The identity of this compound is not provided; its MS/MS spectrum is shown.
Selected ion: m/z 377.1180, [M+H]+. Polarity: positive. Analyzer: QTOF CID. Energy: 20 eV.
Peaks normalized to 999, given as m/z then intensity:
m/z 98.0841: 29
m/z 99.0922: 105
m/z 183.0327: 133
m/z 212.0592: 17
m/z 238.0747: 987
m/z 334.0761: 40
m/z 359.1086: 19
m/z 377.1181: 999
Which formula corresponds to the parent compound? C18H18ClFN4O2
Give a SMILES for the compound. c1nc(C(=O)N2CCN(CC(=O)Nc3ccc(F)cc3)CC2)ccc1Cl
